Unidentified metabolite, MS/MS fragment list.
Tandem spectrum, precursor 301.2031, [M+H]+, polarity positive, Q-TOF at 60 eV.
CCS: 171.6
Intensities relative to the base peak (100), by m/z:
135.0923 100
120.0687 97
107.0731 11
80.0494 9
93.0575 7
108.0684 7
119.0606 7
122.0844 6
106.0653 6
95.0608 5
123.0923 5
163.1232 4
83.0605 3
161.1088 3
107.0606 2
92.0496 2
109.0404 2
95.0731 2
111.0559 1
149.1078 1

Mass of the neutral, [M+H]+ basis: 301.2031 - 1.0073 = 300.1958 Da
Elemental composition C17H24N4O (+2.7 ppm, RDBE 8), picked from 11 formulas within 10 ppm.
How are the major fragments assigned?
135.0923 C8H11N2+, loss of C9H14N2O
122.0844 C7H10N2+, loss of C10H15N2O
120.0687 C7H8N2+, loss of C10H17N2O
119.0606 C7H7N2+, loss of C10H18N2O
108.0684 C6H8N2+, loss of C11H17N2O
107.0731 C7H9N+, loss of C10H16N3O
106.0653 C7H8N+, loss of C10H17N3O
93.0575 C6H7N+, loss of C11H18N3O
80.0494 C5H6N+, loss of C12H19N3O
The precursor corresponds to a C17H24N4O species with structure CCc1cc(NCC2CCCOC2c2ccnn2C)ccn1.
